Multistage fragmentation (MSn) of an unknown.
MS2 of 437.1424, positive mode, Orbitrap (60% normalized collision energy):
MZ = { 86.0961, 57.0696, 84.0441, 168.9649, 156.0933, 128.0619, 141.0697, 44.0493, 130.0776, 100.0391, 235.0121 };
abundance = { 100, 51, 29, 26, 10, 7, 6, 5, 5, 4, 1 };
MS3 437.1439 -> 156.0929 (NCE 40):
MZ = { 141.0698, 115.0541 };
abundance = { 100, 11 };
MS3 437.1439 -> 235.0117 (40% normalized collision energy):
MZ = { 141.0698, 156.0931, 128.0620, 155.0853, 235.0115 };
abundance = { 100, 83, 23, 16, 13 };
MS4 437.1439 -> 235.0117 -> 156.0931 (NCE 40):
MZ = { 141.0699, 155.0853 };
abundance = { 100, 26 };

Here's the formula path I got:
C21H30BrN2O3+ -(C9H18BrN2O3)-> C12H12+
C21H30BrN2O3+ -(C9H18N2O3)-> C12H12Br+ -(Br)-> C12H12+
PRECURSOR_TYPE: [M+H]+
Predicted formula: C21H29BrN2O3
Candidate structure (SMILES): CC(C)CN1CC(C(=O)NCC2(c3ccc(Br)cc3)CCOCC2)CC1=O
